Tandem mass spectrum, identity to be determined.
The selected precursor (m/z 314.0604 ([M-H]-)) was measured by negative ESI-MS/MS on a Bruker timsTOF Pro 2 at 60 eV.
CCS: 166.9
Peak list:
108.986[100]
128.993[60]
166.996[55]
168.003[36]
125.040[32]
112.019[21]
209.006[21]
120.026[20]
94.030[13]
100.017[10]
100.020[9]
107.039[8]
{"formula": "C14H15ClFNO4", "groups": "ester; amide; methoxy; benzene ring; aryl fluoride; aryl chloride", "smiles": "COC(=O)C(NC(=O)C1CCOC1)c1ccc(Cl)c(F)c1"}
